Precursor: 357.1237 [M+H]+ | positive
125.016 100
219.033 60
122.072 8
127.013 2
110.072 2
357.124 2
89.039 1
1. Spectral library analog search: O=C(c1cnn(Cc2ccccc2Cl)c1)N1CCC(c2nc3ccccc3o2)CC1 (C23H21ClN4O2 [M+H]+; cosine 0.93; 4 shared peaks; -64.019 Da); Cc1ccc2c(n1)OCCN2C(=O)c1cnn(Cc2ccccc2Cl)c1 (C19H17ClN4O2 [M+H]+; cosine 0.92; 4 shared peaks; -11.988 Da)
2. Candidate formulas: C18H20F3O2P (+3.2 ppm), C17H17ClN6O (+3.3 ppm), C19H23ClF2S (-3.6 ppm), C13H22ClF5O3 (-3.8 ppm), C10H13F5N8O (+8.9 ppm); 99 CHNOPSFCl formulas within 10 ppm
3. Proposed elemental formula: C17H17ClN6O
4. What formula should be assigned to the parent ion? C17H18ClN6O+
5. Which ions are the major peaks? 219.033 C11H8ClN2O+; 125.016 C7H6Cl+; 122.072 C6H8N3+
6. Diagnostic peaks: 125.016 = chlorobenzyl
7. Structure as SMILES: n12c(nnc1CNC(=O)c1cnn(Cc3ccccc3Cl)c1)CCC2
8. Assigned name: 1-[(2-chlorophenyl)methyl]-N-({5H,6H,7H-pyrrolo[2,1-c][1,2,4]triazol-3-yl}methyl)-1H-pyrazole-4-carboxamide
9. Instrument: Bruker timsTOF Pro 2
10. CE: 40 eV
11. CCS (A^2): 193.0
